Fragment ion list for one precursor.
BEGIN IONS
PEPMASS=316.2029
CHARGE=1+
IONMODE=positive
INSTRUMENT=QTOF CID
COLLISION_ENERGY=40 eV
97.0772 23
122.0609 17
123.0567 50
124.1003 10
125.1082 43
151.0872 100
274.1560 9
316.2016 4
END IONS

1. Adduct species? [M+H]+
2. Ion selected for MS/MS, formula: C18H26N3O2+
3. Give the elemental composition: C18H25N3O2
4. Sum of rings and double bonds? 8
5. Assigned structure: CCn1nc(C)c(C(=O)Nc2ccc(OC(C)C)cc2C)c1C
